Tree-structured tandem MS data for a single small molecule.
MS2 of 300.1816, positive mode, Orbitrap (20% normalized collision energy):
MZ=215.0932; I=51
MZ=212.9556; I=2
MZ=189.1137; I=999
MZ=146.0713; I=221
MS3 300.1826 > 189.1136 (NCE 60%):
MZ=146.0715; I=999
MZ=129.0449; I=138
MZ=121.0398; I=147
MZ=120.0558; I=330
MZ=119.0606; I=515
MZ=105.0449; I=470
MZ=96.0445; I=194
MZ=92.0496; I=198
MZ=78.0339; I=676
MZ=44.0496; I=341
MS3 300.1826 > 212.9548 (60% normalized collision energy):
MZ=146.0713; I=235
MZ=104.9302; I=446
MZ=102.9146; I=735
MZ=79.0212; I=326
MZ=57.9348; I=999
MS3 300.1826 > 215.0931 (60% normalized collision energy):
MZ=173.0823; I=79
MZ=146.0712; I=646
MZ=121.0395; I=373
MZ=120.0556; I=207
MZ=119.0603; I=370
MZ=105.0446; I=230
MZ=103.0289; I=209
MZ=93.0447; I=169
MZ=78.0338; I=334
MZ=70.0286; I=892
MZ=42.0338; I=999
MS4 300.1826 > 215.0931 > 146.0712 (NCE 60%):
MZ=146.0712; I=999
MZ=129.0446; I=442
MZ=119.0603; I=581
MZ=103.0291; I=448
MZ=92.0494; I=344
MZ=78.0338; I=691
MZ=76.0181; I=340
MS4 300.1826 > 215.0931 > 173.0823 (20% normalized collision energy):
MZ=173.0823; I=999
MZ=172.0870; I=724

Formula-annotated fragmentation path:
C16H22N5O+ -(C6H9NO)-> C10H13N4+
C16H22N5O+ -(C5H11N)-> C11H11N4O+ -(C3H3NO)-> C8H8N3+
C16H22N5O+ -(C5H11N)-> C11H11N4O+ -(C2H2O)-> C9H9N4+
Anyone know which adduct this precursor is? [M+H]+. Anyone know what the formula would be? C16H21N5O. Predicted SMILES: N#Cc1cccnc1N1CCN(C(=O)NCC2CCC2)CC1.
